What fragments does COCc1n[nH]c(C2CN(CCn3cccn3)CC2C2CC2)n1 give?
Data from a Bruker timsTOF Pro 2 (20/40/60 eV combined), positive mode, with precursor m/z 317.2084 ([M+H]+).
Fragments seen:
high (> 30 %): 249.1719 [C13H21N4O+]; 317.2095 [C16H25N6O+]
mid (5–30 %): 136.1126 [C9H14N+]; 163.1235 [C10H15N2+]
low (≤ 5 %): 91.0550 [C7H7+]; 106.0659 [C7H8N+]; 120.0811 [C8H10N+]; 162.1023 [C9H12N3+]; 189.1398 [C12H17N2+]
